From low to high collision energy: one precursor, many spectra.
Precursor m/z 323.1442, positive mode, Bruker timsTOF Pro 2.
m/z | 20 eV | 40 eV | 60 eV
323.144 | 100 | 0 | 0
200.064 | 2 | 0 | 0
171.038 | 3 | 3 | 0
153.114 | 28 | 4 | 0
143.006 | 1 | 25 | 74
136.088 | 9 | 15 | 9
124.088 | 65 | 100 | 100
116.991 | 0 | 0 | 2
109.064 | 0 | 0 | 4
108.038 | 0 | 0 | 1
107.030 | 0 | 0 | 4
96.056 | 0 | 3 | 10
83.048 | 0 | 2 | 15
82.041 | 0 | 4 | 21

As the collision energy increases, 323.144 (C16H21ClFN4+) gives way to 124.088 (C6H10N3+) as the dominant ion.
How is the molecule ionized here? [M+H]+. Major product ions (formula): 153.114 C7H13N4+; 143.006 C7H5ClF+; 136.088 C7H10N3+; 124.088 C6H10N3+; 96.056 C4H6N3+; 83.048 C3H5N3+; 82.041 C3H4N3+. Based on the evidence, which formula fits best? C16H20ClFN4. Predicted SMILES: CCC(NCc1nnc2n1CCCC2)c1cccc(Cl)c1F. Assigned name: [1-(3-chloro-2-fluorophenyl)propyl]({5H,6H,7H,8H-[1,2,4]triazolo[4,3-a]pyridin-3-yl}methyl)amine.
